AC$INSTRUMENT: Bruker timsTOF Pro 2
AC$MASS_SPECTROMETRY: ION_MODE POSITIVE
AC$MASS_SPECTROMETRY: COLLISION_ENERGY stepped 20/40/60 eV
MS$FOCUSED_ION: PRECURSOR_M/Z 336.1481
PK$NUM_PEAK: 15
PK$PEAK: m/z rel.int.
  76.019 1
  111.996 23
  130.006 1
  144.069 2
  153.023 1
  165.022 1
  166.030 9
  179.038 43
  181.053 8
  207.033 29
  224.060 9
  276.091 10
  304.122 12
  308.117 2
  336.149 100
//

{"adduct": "[M+H]+", "precursor_ion": "C17H23ClN3O2+", "neutral_losses": "CH4O (methanol) to 304.122", "formula": "C17H22ClN3O2", "smiles": "COC1(C(C)NC(=O)c2c(CC)nc3ccc(Cl)cn23)CCC1"}
